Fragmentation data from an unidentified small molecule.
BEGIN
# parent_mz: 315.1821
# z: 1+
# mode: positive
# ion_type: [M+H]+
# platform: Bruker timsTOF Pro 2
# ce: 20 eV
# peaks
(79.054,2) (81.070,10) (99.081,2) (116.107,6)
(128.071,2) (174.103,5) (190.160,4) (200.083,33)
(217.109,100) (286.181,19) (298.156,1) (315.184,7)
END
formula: C17H22N4O2
groups: alcohol; urea; benzene ring; pyrazole
smiles: Cc1cn(-c2ccccc2)nc1NC(=O)NC(CCO)C1CC1
